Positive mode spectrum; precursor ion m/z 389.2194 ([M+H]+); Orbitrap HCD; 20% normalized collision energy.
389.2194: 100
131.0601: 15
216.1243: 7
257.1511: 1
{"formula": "C21H24N8", "name": "4-(3,5-dimethyl-1H-pyrazol-1-yl)-6-[4-({imidazo[1,2-a]pyridin-2-yl}methyl)piperazin-1-yl]pyrimidine", "smiles": "n1c(CN2CCN(c3cc(-n4nc(C)cc4C)ncn3)CC2)cn2ccccc12"}
